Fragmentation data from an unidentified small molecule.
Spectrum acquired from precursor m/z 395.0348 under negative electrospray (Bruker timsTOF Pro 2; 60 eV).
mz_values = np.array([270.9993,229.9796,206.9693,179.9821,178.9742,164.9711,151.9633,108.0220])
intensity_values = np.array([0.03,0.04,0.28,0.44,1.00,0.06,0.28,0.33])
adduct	[M-H]-
formula	C17H14F2N2O3S2
smiles	COc1ccccc1OCC(=O)Nc1nc2ccc(SC(F)F)cc2s1
